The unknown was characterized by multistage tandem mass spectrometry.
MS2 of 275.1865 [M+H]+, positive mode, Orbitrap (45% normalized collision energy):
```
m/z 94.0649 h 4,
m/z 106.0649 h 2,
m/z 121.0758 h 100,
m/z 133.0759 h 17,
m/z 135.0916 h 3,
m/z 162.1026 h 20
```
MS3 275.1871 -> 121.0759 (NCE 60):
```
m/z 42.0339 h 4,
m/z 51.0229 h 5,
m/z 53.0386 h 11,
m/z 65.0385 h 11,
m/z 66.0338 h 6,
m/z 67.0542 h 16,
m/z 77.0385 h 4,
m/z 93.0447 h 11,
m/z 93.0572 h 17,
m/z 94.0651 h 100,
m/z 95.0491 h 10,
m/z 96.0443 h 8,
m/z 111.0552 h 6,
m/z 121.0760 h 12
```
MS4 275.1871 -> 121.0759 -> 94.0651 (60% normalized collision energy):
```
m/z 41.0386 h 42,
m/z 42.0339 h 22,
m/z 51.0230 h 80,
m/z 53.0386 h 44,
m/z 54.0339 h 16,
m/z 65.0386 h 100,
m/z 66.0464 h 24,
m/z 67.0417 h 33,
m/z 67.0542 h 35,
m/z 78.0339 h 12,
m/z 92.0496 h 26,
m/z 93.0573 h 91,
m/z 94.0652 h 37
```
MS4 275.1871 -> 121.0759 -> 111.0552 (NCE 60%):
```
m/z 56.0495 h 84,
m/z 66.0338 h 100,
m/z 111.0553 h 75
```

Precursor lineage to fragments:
C15H23N4O+ -(C8H14N2O)-> C7H9N2+ -(CHN)-> C6H8N+
1. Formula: C15H22N4O
2. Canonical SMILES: Nc1ccnc2c1CN(CC(=O)NCC1CCC1)CC2
